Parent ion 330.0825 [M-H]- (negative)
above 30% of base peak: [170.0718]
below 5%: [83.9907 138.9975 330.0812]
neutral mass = 331.0903
candidate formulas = C19H19Cl2N (+1.0 ppm), C15H14FN5OS (-1.6 ppm), C9H13F4N5O4 (-1.8 ppm), C16H15FN3O2P (+3.6 ppm), C11H18N5O3PS (+9.0 ppm); 65 CHNOPSFCl formulas within 10 ppm
formula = C15H14FN5OS
precursor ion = C15H13FN5OS-
fragments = 170.0718 C10H8N3-
groups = urea, benzene ring, pyrazole, thiazole, aryl fluoride
smiles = O=C(NCc1nccs1)Nc1ccnn1Cc1ccccc1F
instrument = Bruker timsTOF Pro 2
collision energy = 20 eV
ccs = 196.3
